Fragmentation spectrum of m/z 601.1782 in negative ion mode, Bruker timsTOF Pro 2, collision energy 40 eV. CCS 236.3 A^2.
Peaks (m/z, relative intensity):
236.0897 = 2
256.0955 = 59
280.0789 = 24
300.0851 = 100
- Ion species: [2M-H]-
- Molecule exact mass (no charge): 301.0926
- What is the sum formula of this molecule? C14H14F3NO3
- Which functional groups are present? carboxylic acid; amide; benzene ring; aryl fluoride
- Identity: 3-(4,4-difluorocyclohexaneamido)-4-fluorobenzoic acid
- Resolved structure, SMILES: O=C(O)c1ccc(F)c(NC(=O)C2CCC(F)(F)CC2)c1
